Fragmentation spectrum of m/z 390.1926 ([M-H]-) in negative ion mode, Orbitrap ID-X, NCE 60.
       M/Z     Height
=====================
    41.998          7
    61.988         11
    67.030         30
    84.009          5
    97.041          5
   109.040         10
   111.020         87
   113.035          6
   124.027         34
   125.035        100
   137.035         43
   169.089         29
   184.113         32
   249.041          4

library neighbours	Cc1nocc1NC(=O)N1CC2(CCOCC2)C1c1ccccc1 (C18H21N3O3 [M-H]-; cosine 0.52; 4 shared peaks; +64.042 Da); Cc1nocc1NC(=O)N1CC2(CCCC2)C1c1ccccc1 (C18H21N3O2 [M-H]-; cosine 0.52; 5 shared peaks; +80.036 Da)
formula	C22H25N5O2
precursor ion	C22H24N5O2-
class	Organoheterocyclic compounds > Indoles and derivatives > Pyrroloindoles
smiles	C=CC(C)(C)C12CC3C(=O)NC(Cc4cnc[nH]4)C(=O)N3C1Nc1ccccc12
name	3,12-Dihydroroquefortine
main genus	Penicillium
